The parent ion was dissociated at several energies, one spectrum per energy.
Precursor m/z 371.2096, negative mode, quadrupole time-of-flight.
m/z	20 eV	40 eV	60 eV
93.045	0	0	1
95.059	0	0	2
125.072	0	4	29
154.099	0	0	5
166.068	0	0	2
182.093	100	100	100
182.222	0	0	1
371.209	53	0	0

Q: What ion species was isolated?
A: [M-H]-
Q: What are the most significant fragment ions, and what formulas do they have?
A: 182.093 C8H12N3O2-, 125.072 C6H9N2O-
Q: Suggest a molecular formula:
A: C20H28N4O3
Q: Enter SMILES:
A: Cc1cc(C)cc(CC(C)NC(=O)N2CCC(CN3C(=O)CNC3=O)C2)c1
